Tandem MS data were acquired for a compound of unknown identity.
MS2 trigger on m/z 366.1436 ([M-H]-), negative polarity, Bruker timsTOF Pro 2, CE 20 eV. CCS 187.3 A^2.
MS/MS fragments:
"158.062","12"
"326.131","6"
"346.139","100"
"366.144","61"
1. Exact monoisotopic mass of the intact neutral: 367.1508
2. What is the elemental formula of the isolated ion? C18H19F3N3O2-
3. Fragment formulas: 346.139 C18H18F2N3O2-; 326.131 C18H17FN3O2-
4. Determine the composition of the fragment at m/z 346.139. C18H18F2N3O2-
5. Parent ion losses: FH (hydrogen fluoride) to 346.139
6. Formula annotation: C18H20F3N3O2
7. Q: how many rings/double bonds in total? 9
8. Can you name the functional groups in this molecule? amide; tertiary amine; benzene ring; pyridine; piperidine; trifluoromethyl
9. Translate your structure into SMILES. Cn1cc(C(=O)NC2CCCN(CC(F)(F)F)C2)c2ccccc2c1=O
10. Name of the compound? 2-methyl-1-oxo-N-[1-(2,2,2-trifluoroethyl)piperidin-3-yl]-1,2-dihydroisoquinoline-4-carboxamide
